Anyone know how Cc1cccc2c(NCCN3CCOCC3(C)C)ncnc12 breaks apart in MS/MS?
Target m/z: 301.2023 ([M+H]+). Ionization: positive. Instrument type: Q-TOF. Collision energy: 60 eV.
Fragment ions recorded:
70.066 50
89.039 7
91.055 18
115.055 10
116.050 30
118.066 14
142.053 5
142.066 15
142.124 15
143.061 35
145.076 18
157.076 9
158.085 8
159.092 100
160.091 25
170.072 7
171.080 8
172.087 4
184.087 9
186.103 45
